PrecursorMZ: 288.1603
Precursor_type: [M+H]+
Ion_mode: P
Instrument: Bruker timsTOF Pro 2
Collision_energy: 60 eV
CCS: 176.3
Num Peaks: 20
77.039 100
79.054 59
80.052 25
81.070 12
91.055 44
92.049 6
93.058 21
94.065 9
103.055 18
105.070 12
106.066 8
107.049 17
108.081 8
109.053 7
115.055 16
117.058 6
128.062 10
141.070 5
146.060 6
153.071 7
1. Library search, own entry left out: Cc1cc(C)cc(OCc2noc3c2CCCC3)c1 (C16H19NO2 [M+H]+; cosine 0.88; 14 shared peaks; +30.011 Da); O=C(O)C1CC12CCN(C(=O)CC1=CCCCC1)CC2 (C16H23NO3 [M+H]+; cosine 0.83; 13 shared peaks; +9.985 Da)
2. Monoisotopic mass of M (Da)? 287.1521
3. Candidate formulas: C12H24F3NOS (-0.2 ppm), C9H23ClFN5O2 (+2.1 ppm), C17H21NO3 (+3.1 ppm), C10H18FN7O2 (+8.4 ppm), C14H25NO3S (-8.7 ppm); 17 CHNOPSFCl formulas within 10 ppm
4. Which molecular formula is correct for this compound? C17H21NO3
5. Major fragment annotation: 115.055 C9H7+; 107.049 C7H7O+; 105.070 C8H9+; 103.055 C8H7+; 93.058 C6H7N+; 91.055 C7H7+; 79.054 C6H7+; 77.039 C6H5+
6. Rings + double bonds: 8
7. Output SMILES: COCCc1ccc(OCc2noc3c2CCCC3)cc1
